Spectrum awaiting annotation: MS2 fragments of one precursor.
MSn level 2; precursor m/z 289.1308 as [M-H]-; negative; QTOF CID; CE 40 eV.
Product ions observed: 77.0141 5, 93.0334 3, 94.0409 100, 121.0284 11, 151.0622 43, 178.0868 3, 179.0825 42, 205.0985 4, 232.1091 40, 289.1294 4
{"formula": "C14H18N4O3", "smiles": "CNC(=O)c1ccc(NC(=O)C2CCOC2C2CC2)nn1"}
